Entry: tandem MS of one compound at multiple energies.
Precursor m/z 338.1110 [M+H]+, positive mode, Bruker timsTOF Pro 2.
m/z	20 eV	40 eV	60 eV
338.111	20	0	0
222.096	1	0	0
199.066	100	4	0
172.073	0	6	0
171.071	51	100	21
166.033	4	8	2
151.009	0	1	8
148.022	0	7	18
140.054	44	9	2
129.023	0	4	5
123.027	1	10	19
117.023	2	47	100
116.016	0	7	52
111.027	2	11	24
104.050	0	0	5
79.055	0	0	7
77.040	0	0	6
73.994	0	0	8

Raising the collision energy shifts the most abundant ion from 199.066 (C7H11N4OS+) to 117.023 (C2H5N4S+).
Question: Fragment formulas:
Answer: 199.066 C7H11N4OS+; 171.071 C6H11N4S+; 148.022 C8H6NS+; 140.054 C7H10NS+; 123.027 C7H7S+; 117.023 C2H5N4S+; 111.027 C6H7S+
Question: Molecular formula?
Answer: C14H19N5OS2
Question: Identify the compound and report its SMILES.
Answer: CC(C)C(Sc1nnc(N)[nH]1)C(=O)N1CCc2sccc2C1
